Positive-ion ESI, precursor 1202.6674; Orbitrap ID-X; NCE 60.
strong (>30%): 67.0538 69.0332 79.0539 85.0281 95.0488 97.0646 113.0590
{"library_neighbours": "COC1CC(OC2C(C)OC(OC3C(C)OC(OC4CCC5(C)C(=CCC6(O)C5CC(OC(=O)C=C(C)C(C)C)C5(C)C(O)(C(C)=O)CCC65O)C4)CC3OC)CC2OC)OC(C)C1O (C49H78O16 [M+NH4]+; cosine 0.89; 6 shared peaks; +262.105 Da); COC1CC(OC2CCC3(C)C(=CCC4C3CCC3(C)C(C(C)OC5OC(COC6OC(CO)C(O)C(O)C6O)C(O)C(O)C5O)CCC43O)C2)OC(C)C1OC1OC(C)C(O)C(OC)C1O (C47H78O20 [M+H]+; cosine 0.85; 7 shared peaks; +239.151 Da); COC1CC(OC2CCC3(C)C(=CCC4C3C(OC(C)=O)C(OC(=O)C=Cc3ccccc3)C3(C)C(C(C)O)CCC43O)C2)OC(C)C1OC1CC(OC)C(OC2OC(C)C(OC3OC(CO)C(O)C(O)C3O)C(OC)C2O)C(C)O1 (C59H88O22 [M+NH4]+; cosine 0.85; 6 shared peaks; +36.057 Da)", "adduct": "[M+NH4]+", "formula": "C60H96O23", "np_class": "Terpenoids > Steroids", "name": "Hoodigoside G", "smiles": "O(C)C1C(O)C(OC2C(C)OC(OC3C(C)OC(OC4CCC5(C)C(=CCC6C5CC(OC(=O)C(C)=CC)C5(C)C(C(C)=O)CCC65O)C4)CC3OC)CC2OC)OC(C)C1OC1CC(OC)C(OC2OC(CO)C(O)C(O)C2O)C(C)O1"}
